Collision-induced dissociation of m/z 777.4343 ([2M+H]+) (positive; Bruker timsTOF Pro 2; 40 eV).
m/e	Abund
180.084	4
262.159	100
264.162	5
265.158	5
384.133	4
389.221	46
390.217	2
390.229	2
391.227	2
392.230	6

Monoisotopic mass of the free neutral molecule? 388.2144
What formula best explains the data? C17H32N4O4S
Determine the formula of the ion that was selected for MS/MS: C34H65N8O8S2+
What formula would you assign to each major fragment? 389.221 C17H33N4O4S+
Sum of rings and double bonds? 4
Proposed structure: CN(C1CCCCC1)S(=O)(=O)N1CCN(C(=O)NC2CCOCC2)CC1
